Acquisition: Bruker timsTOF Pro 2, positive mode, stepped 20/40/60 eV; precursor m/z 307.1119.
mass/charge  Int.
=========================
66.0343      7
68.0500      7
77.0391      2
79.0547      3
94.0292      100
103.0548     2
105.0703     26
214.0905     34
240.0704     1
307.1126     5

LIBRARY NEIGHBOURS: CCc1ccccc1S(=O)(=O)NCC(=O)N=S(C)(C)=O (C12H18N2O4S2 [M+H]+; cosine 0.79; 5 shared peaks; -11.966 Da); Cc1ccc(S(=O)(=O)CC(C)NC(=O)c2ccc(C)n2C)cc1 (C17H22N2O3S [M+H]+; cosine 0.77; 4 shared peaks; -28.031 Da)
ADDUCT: [M+H]+
CANDIDATE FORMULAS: C13H12F2N6O (+1.8 ppm), C15H18N2O3S (+2.6 ppm), C15H15FN2O4 (+9.9 ppm); 53 CHNOPSFCl formulas within 10 ppm
FORMULA: C15H18N2O3S
PRECURSOR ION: C15H19N2O3S+
FRAGMENTS: 214.0905 C10H16NO2S+, 105.0703 C8H9+, 94.0292 C5H4NO+
SMILES: O=C(NCCS(=O)(=O)CCc1ccccc1)c1ccc[nH]1
